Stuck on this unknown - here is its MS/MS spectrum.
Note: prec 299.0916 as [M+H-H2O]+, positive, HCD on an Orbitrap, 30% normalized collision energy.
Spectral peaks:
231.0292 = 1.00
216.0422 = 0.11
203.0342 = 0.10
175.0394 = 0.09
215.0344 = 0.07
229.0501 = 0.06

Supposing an [M+H-H2O]+ ion, M works out to 299.0916 + 17.0033 = 316.0949 Da.
For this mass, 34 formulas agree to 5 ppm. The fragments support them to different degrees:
C9H18ClFN4O5 -0.3 ppm, 85%
C8H18FN4O6P +0.3 ppm, 92%
C17H16O6 +0.6 ppm, 100%
C15H18F2O3S +1.3 ppm, 100%
C9H20N2O8S +2.7 ppm, 77%
Parsimony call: C17H16O6 (+0.6 ppm, RDBE 10) beats C15H18F2O3S, which covers the fragments equally but needs more heteroatom kinds.
Here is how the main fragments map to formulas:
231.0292 C12H7O5+, loss of isoprene (C5H8)
216.0422 C12H8O4+, loss of C5H7O
215.0344 C12H7O4+, loss of C5H8O
203.0342 C11H7O4+, loss of C6H8O
175.0394 C10H7O3+, loss of C7H8O2
Pretty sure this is Apaensin, C17H16O6, SMILES C=C(C)C(O)COc1c2ccoc2c(OC)c2oc(=O)ccc12.
Other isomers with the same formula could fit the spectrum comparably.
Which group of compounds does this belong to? Coumarins and derivatives / Furanocoumarins
It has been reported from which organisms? Angelica dahurica
